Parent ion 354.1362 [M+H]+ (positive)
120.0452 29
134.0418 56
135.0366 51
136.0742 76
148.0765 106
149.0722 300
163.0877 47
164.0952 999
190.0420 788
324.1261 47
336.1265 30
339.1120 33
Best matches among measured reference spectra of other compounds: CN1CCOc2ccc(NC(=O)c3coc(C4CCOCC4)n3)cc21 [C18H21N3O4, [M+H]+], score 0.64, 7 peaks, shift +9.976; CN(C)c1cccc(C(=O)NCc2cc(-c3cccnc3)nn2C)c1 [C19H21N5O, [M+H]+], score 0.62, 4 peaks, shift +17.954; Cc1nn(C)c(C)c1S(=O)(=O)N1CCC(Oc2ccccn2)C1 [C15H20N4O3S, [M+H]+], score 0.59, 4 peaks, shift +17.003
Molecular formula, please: C18H16FN5O2
Putative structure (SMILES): CN1CCOc2ccc(NC(=O)c3cnn(-c4ccc(F)cc4)n3)cc21
MS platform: Bruker timsTOF Pro 2
CE: 40 eV
CCS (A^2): 186.9
